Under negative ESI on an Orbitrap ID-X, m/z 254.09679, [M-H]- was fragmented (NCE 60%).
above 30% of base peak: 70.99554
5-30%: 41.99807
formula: C11H17N3O2S
precursor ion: C11H16N3O2S-
fragments: 41.99807 CNO-
smiles: Cc1nnsc1C(=O)NCC1(O)CCCCC1
